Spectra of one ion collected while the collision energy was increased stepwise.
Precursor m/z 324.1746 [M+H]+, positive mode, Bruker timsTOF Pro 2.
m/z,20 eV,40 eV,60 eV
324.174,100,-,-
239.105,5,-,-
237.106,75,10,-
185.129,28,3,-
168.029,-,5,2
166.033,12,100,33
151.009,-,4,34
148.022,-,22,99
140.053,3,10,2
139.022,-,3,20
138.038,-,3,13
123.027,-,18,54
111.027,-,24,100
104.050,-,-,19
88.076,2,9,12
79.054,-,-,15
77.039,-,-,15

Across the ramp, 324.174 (C16H26N3O2S+) is the base peak at the low end and 111.027 (C6H7S+) at the high end.
FRAGMENTS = 237.106 C12H17N2OS+, 185.129 C9H17N2O2+, 166.033 C8H8NOS+, 151.009 C7H5NOS+, 148.022 C8H6NS+, 138.038 C7H8NS+, 123.027 C7H7S+, 111.027 C6H7S+
FORMULA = C16H25N3O2S
SMILES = CC(C)(CNC(=O)N1CCc2sccc2C1)N1CCOCC1
NAME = N-[2-methyl-2-(morpholin-4-yl)propyl]-4H,5H,6H,7H-thieno[3,2-c]pyridine-5-carboxamide
